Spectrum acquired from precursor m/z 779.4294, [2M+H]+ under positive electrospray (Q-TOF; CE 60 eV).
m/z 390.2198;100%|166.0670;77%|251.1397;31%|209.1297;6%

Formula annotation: C21H28FN3O3. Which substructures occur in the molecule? amide; aniline nitrogen; benzene ring; piperidine; pyrrolidine; aryl fluoride. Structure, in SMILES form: CC(=O)N1CC2(CCN(C(=O)c3ccc(N(C)C)c(F)c3)CC2)C2COCC21.
